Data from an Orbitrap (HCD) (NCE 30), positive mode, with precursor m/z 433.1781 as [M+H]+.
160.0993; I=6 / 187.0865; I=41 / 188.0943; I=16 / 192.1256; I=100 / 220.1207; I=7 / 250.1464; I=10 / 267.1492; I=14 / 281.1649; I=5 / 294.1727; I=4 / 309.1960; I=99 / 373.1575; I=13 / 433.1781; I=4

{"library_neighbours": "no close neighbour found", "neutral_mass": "432.1719", "formula": "C22H28N2O5S", "smiles": "CCCOc1ccc(S(=O)(=O)Nc2ccc3c(c2)N(C(=O)COC)CCC3)cc1C"}
